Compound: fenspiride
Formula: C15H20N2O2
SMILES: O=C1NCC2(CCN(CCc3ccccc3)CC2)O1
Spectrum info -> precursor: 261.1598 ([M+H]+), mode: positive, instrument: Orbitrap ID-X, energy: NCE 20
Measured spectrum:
(96.080, 23) | (105.069, 171) | (261.159, 999)
